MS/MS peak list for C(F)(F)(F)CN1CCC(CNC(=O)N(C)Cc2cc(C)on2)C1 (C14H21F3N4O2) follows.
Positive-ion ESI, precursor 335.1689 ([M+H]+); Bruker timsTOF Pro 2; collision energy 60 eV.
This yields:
166.085 326
164.069 999
138.053 273
127.087 79
124.038 68
112.037 306
110.022 415
96.045 86
95.073 58
94.065 62
92.031 138
84.044 166
83.010 109
82.065 53
81.057 45
80.049 63
